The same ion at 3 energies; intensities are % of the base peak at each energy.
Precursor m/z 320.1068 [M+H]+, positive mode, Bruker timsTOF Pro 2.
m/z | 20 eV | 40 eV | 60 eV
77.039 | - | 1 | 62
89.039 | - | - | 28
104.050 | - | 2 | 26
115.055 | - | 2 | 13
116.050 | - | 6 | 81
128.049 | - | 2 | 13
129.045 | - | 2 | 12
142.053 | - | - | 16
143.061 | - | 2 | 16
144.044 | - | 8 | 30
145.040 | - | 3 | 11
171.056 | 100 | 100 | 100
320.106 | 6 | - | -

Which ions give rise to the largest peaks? 171.056 C10H7N2O+, 145.040 C8H5N2O+, 143.061 C9H7N2+, 128.049 C9H6N+, 77.039 C6H5+. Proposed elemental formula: C15H17N3O3S. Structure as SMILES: CN(C(=O)c1cnn(-c2ccccc2)c1)C1CCS(=O)(=O)C1.
